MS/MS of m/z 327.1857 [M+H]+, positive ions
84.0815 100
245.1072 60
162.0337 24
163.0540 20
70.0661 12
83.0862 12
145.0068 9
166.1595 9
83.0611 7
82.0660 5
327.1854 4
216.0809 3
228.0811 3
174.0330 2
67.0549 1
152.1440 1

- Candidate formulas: C10H21F3N8O (-1.9 ppm), C15H26N4O2S (+2.4 ppm), C13H31N2O3PS (-2.7 ppm), C12H22N8O3 (-9.4 ppm); 31 CHNOPSFCl formulas within 10 ppm
- Molecular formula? C15H26N4O2S
- Predicted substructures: tertiary amine, sulfonamide, pyrrolidine, pyrazole
- Output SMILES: Cn1nccc1S(=O)(=O)NCC1CCCN1C1CCCCC1
- MS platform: Bruker timsTOF Pro 2
- CE: 40 eV
- Collision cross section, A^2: 175.4
